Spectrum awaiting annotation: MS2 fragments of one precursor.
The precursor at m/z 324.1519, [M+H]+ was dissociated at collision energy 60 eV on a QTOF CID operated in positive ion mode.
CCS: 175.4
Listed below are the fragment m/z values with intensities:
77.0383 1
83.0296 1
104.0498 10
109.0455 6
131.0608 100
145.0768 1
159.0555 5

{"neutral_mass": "323.1434", "diagnostic_ions": "109.0455 = fluorobenzyl", "formula": "C19H18FN3O", "groups": "amide; benzene ring; pyridine; aryl fluoride", "smiles": "c1cc(F)cc(CN(C(=O)Cc2c[nH]c3ncccc23)C2CC2)c1"}
